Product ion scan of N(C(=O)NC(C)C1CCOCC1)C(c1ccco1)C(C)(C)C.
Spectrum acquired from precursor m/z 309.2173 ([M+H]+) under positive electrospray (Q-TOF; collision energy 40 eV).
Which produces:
81.035	38	C5H5O+
81.071	5	C6H9+
86.097	10	C5H12N+
91.055	2	C7H7+
93.071	3	C7H9+
95.050	61	C6H7O+
95.086	18	C7H11+
107.086	4	C8H11+
109.065	4	C7H9O+
109.102	17	C8H13+
113.097	22	C7H13O+
119.087	2	C9H11+
122.073	5	C8H10O+
130.123	5	C7H16NO+
137.097	100	C9H13O+
